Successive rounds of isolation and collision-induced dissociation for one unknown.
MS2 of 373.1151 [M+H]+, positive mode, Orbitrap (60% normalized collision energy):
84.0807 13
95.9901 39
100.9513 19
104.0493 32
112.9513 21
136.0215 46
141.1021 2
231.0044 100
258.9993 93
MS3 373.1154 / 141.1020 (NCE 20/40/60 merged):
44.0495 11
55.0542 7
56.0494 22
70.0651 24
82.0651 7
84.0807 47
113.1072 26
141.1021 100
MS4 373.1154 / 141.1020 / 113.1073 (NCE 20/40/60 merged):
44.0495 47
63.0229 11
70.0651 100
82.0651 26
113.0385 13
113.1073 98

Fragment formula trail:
C18H21N4OS2+, minus C11H8N2S2 gives C7H13N2O+, minus CO gives C6H13N2+
1. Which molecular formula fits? C18H20N4OS2
2. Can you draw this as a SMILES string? CNC1CCCN(C(=O)c2cc3sc(Nc4ccccc4)nc3s2)C1
